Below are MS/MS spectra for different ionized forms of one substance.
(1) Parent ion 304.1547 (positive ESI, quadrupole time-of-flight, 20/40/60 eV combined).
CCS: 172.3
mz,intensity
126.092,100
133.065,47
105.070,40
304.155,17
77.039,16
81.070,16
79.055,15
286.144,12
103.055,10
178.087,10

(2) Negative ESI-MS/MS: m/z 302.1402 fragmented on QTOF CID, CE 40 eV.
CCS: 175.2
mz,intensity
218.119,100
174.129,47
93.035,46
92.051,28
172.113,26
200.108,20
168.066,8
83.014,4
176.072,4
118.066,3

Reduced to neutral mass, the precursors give 303.1474 from 304.1547 as [M+H]+; 303.1475 from 302.1402 as [M-H]-.
formula	C17H21NO4
fragments	from the [M-H]- precursor, 218.119 C13H16NO2-; 174.129 C12H16N-; 172.113 C12H14N-; 93.035 C6H5O-; 92.051 C6H6N-
smiles	O=C(O)C1CCC(NC(=O)C2(Oc3ccccc3)CC2)CC1
